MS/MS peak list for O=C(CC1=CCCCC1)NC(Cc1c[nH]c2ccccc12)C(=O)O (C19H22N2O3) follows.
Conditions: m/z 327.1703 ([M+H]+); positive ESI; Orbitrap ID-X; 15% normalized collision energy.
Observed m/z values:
Peak m/z  relative abundance  assignment
95.0854  7  C7H11+
123.0804  10  C8H11O+
130.0652  10  C9H8N+
150.0914  8  C9H12NO+
159.0917  14  C10H11N2+
187.0868  3  C11H11N2O+
188.0708  51  C11H10NO2+
205.0974  100  C11H13N2O2+
281.1656  9  C18H21N2O+
309.1607  3  C19H21N2O2+
327.1711  17  C19H23N2O3+
